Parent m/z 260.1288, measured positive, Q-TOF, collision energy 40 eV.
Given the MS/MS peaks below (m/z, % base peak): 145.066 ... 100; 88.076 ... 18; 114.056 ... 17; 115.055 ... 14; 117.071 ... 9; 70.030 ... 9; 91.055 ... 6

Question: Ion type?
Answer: [M+H]+
Question: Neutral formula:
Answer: C15H17NO3
Question: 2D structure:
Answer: Cc1ccc2c(CC(=O)N3CCOCC3)coc2c1
